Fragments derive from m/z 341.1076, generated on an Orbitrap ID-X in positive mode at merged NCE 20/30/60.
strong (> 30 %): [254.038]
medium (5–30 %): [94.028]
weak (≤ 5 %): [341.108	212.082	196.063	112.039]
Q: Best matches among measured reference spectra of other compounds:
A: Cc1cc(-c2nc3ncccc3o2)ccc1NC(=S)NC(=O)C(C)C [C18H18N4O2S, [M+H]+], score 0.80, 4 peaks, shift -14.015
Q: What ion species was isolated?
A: [M+H]+
Q: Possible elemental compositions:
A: C9H20F3N2O6P (-2.3 ppm), C11H15F3N4O5 (+2.6 ppm), C17H16N4O2S (+2.7 ppm); 44 CHNOPSFCl formulas within 5 ppm
Q: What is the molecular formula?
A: C17H16N4O2S
Q: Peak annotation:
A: 254.038 C13H8N3OS+
Q: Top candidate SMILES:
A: CCCC(=O)NC(=S)Nc1cccc(-c2nc3ncccc3o2)c1
